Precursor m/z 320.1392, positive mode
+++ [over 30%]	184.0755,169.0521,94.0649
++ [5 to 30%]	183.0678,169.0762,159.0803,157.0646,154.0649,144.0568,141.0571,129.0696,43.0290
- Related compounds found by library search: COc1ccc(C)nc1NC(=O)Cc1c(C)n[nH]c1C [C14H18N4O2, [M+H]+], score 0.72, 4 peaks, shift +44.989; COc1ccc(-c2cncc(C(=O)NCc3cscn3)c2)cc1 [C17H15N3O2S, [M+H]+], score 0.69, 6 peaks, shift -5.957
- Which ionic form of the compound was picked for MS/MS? [M+H]+
- Mass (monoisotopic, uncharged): 319.1321
- Formula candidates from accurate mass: C19H17N3O2 (-0.5 ppm), C11H19ClFN7O (-1.4 ppm), C16H21ClF3N (+1.4 ppm), C13H22ClF4NO (-2.1 ppm), C16H18FN3O3 (-4.1 ppm); 22 CHNOPSFCl formulas within 5 ppm
- Which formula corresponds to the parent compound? C19H17N3O2
- Precursor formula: C19H18N3O2+
- Interpreted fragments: 184.0755 C12H10NO+; 169.0521 C11H7NO+; 94.0649 C6H8N+
- What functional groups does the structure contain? methoxy; urea; benzene ring
- 2D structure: COc1ccc2ccccc2c1C=NNC(=O)Nc1ccccc1
- Title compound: 2-methoxy-1-naphthaldehyde N-phenylsemicarbazone
- MS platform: Orbitrap ID-X
- CE: NCE 60%
